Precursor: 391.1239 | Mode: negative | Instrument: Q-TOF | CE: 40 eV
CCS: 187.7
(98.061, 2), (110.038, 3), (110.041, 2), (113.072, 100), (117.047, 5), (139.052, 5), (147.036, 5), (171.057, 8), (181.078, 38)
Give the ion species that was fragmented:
[M+HCOO]-
Anyone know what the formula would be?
C14H17F3N4O3
Key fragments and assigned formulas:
171.057 C10H7N2O-; 113.072 C5H9N2O-
Identify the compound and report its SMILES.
NC(=O)C1CCN(C(=O)NCc2cccnc2OCC(F)(F)F)C1
